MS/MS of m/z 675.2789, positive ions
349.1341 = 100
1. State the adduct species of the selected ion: [2M+Na]+
2. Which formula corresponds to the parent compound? C16H20F2N2O3
3. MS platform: Bruker timsTOF Pro 2
4. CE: 20/40/60 eV combined
5. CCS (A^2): 243.2
